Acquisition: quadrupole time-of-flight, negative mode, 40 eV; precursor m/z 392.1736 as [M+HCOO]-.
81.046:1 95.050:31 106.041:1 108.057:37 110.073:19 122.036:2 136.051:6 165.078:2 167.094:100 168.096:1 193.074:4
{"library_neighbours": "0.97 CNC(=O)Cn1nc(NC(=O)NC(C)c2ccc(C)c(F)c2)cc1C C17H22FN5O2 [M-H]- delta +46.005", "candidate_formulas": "C17H22FN5O2 (-1.0 ppm), C18H26N3O2P (-2.5 ppm), C19H26ClN3O (-3.0 ppm), C19H25NO5 (+6.1 ppm), C9H23F2N7O5 (+7.3 ppm); 39 CHNOPSFCl formulas within 10 ppm", "formula": "C17H22FN5O2", "fragments": "167.094 C7H11N4O-, 110.073 C5H8N3-, 108.057 C5H6N3-", "smiles": "c1c(F)ccc(C(C)NC(=O)Nc2cc(C)n(CC(=O)NC)n2)c1C"}
